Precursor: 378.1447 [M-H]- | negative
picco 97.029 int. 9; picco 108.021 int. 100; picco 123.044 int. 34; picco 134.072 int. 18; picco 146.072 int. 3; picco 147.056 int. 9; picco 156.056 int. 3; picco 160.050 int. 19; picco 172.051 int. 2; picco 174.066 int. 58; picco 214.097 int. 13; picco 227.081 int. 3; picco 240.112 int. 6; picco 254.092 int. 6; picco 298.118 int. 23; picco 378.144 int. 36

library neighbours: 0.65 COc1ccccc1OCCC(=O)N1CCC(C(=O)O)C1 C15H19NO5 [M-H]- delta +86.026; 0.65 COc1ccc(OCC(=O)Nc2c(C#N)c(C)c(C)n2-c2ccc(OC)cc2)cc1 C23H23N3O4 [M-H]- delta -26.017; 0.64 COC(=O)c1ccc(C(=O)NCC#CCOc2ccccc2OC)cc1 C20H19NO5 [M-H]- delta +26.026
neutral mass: 379.1532
candidate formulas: C15H30N3O2PS2 (+0.7 ppm), C10H23F2N5O8 (+1.3 ppm), C10H22F4N7O2P (+2.9 ppm), C21H21N3O4 (-3.2 ppm), C11H24F3N5O4S (+4.9 ppm); 49 CHNOPSFCl formulas within 5 ppm
formula: C21H21N3O4
groups: amide, methoxy, nitrile, benzene ring, furan
smiles: c1cccc(OCC(=O)Nc2c(C#N)c(C)c(C)n2Cc2ccco2)c1OC
name: N-[3-cyano-1-(2-furylmethyl)-4,5-dimethyl-1H-pyrrol-2-yl]-2-(2-methoxyphenoxy)acetamide
instrument: Orbitrap ID-X, MSn scans merged into one pseudo-MS2
collision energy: stepped or merged NCE 20/30/40/60
